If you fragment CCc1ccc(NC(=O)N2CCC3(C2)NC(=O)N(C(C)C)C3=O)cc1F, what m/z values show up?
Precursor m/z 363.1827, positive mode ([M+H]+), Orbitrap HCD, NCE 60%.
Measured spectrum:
42.0337: 18% C2H4N+ / 44.0493: 41% C2H6N+ / 54.0336: 25% C3H4N+ / 68.0491: 27% C4H6N+ / 83.0237: 33% C3H3N2O+ / 85.0393: 57% C3H5N2O+ / 85.0757: 18% C4H9N2+ / 95.0601: 47% C5H7N2+ / 96.0441: 29% C5H6NO+ / 97.0394: 100% C4H5N2O+ / 99.0185: 19% C3H3N2O2+ / 113.0706: 29% C5H9N2O+ / 127.0499: 92% C5H7N2O2+ / 138.0709: 20% C8H9FN+ / 139.0501: 88% C6H7N2O2+ / 169.0972: 27% C8H13N2O2+
